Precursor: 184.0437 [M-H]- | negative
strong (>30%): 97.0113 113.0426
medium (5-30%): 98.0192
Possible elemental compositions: C8H11NO2S (-0.4 ppm), C6H5F2N5 (-1.8 ppm). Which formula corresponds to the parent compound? C8H11NO2S. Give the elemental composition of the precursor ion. C8H10NO2S-. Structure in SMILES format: CC(C)(C)c1ncsc1C(=O)O. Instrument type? Orbitrap ID-X. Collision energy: NCE 60%.
